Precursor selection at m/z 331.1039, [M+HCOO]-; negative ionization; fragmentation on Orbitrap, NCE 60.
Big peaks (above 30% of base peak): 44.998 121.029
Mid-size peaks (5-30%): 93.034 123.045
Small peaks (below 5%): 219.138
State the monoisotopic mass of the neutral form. 286.1053. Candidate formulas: C13H18O7 (+1.6 ppm), C12H16F2N4S (-2.4 ppm), C7H19FN6OS2 (+3.9 ppm), C8H19ClN4O5 (+4.5 ppm); 16 CHNOPSFCl formulas within 5 ppm. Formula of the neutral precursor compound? C13H18O7. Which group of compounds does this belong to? Organic oxygen compounds > Organooxygen compounds > Carbohydrates and carbohydrate conjugates. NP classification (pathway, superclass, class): Shikimates and Phenylpropanoids / Phenolic acids (C6-C1) / Simple phenolic acids. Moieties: alcohol; glycoside; benzene ring. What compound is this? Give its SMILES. OCc1ccccc1OC1OC(CO)C(O)C(O)C1O. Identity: salicin. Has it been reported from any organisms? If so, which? Salix alba, Salix myrsinifolia, Salix caprea and 37 more.
